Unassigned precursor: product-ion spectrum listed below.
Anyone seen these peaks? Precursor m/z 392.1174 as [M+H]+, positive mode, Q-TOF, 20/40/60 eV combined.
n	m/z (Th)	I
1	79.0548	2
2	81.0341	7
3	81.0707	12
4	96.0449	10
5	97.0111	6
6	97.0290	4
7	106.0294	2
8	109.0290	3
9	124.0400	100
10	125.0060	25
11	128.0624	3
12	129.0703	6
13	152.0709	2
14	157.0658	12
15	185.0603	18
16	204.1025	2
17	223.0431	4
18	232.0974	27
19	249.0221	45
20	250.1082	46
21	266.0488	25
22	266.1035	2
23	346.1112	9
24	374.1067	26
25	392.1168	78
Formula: C19H21NO6S
Smiles: C1(NC(=O)c2occc2CS(=O)(=O)c2ccccc2)CCC(C(=O)O)CC1
Name: 4-{3-[(benzenesulfonyl)methyl]furan-2-amido}cyclohexane-1-carboxylic acid
